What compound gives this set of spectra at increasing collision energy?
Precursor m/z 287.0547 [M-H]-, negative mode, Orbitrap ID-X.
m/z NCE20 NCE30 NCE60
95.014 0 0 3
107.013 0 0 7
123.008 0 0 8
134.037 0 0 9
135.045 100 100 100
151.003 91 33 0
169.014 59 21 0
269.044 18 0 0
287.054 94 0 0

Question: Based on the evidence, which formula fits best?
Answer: C15H12O6
Question: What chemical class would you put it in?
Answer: Chalcones and dihydrochalcones
Question: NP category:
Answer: Shikimates and Phenylpropanoids / Flavonoids / Chalcones
Question: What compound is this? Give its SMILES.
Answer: O=C(C=Cc1ccc(O)c(O)c1)c1ccc(O)c(O)c1O
Question: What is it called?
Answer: Okanin
Question: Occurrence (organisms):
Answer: Cacia confusa, Acacia confusa and others
